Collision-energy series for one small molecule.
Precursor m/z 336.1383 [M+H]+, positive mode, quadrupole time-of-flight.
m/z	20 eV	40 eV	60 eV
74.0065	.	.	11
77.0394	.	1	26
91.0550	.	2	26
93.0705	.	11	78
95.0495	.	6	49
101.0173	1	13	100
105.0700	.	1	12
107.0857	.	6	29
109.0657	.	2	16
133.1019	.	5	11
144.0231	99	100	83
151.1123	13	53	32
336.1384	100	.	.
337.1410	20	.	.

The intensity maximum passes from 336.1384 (C16H22N3O3S+) at low energy to 101.0173 (C3H5N2S+) at high energy.
Formula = C16H21N3O3S
Smiles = NC(=O)c1cnc(NC(=O)CC23CC4CC(CC(O)(C4)C2)C3)s1
